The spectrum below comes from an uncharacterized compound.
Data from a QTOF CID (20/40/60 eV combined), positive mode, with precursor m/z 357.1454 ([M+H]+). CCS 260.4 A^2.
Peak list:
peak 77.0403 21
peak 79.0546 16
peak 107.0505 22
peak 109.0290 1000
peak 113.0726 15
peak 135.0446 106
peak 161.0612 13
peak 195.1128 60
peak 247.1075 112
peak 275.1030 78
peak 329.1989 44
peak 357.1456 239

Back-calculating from [M+H]+, 357.1454 - 1.0073 yields a neutral mass of 356.1381 Da.
At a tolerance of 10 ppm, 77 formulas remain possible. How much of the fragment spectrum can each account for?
C19H20N2O5 +2.5 ppm, 96%
C17H22F2N2O2S +3.1 ppm, 97%
C9H19ClF2N10O -5.2 ppm, 97%
Result: C19H20N2O5 (+2.5 ppm, RDBE 11). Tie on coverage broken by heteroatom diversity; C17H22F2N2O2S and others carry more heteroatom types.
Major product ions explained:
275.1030 C14H15N2O4+, loss of C5H6O
247.1075 C13H15N2O3+, loss of C6H6O2
195.1128 C10H15N2O2+, loss of C9H6O3
135.0446 C8H7O2+, loss of C11H14N2O3
109.0290 C6H5O2+, loss of C13H16N2O3
Assign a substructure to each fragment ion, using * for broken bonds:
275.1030 *C(=O)N1CCN(C(=O)C2COc3ccccc3O2)CC1
247.1075 *N1CCN(C(=O)C2COc3ccccc3O2)CC1
195.1128 *N1CCN(C(=O)c2ccc(C)o2)CC1
135.0446 *C1COc2ccccc2O1
Best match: Cc1ccc(C(=O)N2CCN(C(=O)C3COc4ccccc4O3)CC2)o1 [C19H20N2O5]
